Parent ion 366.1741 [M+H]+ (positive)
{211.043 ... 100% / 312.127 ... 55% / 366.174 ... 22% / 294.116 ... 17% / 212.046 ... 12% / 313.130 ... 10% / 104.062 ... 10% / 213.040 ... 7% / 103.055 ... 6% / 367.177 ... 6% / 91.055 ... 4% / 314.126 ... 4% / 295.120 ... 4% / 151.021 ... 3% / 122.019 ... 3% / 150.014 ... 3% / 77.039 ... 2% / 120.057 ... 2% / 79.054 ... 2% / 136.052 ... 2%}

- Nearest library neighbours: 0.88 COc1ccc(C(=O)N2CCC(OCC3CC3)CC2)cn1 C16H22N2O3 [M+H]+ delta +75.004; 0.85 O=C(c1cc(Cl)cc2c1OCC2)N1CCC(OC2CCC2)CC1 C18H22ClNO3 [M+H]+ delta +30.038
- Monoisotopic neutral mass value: 365.1661
- Formulas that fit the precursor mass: C19H27NO4S (+2.0 ppm), C9H25F2N7O4S (+3.1 ppm), C15H26F2N3O3P (-3.2 ppm), C9H26ClF2N9S (-5.5 ppm), C12H24FN7O3S (+6.3 ppm); 58 CHNOPSFCl formulas within 10 ppm
- Based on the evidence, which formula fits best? C19H27NO4S
- Parent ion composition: C19H28NO4S+
- Functional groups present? amide; sulfone; benzene ring; piperidine
- Report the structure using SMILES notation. CCc1ccc(C(=O)N2CCC(OCC3CC3)CC2)cc1S(C)(=O)=O
- Which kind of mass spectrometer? Bruker timsTOF Pro 2
- Collision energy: stepped 20/40/60 eV
- Collision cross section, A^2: 194.9
